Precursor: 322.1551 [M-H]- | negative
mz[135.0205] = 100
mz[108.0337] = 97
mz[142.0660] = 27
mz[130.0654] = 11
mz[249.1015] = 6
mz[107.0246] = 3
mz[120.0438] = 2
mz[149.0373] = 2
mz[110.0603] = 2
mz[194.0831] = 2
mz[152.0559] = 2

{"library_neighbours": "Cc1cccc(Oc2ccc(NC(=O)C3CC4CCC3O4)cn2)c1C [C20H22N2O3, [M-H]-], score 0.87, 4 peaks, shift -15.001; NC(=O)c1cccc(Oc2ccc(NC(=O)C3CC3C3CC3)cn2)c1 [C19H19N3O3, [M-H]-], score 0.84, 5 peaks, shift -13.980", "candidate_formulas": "C14H21F4N3O (+0.9 ppm), C19H21N3O2 (-3.1 ppm), C14H27ClFN3S (+7.9 ppm), C14H21N5O4 (+9.4 ppm); 26 CHNOPSFCl formulas within 10 ppm", "formula": "C19H21N3O2", "rdbe": "11", "smiles": "CCn1cc(NC(=O)CCc2cn(C)c3ccccc23)ccc1=O", "instrument": "Bruker timsTOF Pro 2", "collision_energy": "60 eV", "ccs": "186.8"}
